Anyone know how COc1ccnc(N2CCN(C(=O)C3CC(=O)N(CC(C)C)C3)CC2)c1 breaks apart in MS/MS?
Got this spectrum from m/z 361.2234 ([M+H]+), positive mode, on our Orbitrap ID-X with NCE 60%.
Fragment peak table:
strong (>30%): 57.070 [C4H9+] 84.044 [C4H6NO+] 86.096 [C5H12N+] 151.086 [C8H11N2O+] 177.102 [C10H13N2O+]
medium (5-30%): 44.049 [C2H6N+] 98.060 [C5H8NO+] 125.071 [C6H9N2O+] 126.055 [C6H8NO2+] 194.129 [C10H16N3O+] 248.139 [C13H18N3O2+]
